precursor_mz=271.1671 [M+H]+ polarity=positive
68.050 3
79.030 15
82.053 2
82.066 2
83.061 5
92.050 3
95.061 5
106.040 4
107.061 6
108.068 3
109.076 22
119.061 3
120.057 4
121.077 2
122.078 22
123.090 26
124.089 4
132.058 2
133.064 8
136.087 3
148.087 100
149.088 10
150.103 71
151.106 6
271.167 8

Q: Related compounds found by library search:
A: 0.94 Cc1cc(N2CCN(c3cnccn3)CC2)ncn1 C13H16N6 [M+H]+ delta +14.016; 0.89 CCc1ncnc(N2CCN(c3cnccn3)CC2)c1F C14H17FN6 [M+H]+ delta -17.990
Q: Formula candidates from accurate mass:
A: C14H18N6 (+2.0 ppm), C8H20F2N6O2 (-6.5 ppm), C10H24ClFN4O (-9.0 ppm); 12 CHNOPSFCl formulas within 10 ppm
Q: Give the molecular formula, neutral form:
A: C14H18N6
Q: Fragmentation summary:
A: 150.103 C8H12N3+, 148.087 C8H10N3+, 109.076 C6H9N2+
Q: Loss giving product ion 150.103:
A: C6H7N3
Q: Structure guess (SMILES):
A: Cc1cc(N2CCN(c3cnccn3)CC2)nc(C)n1
Q: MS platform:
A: Bruker timsTOF Pro 2
Q: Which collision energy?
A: 40 eV
Q: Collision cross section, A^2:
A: 168.4
